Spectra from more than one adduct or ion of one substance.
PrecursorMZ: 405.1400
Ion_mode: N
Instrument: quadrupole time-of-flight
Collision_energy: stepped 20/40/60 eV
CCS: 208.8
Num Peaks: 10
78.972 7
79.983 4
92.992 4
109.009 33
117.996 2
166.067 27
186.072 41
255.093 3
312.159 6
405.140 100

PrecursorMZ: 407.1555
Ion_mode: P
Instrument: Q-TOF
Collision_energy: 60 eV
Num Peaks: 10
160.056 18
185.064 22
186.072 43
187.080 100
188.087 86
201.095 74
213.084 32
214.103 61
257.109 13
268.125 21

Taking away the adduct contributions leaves 406.1473 from 405.1400 as [M-H]-; 406.1482 from 407.1555 as [M+H]+.
Q: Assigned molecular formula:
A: C19H23FN4O3S
Q: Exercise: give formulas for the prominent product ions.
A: from the [M+H]+ precursor, 268.125 C16H15FN3+; 213.084 C13H10FN2+; 188.087 C12H11FN+; 186.072 C12H9FN+; 160.056 C10H7FN+
Q: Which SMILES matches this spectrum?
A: CNS(=O)(=O)NC1CCN(C(=O)c2cc(C3CC3)nc3ccc(F)cc23)CC1
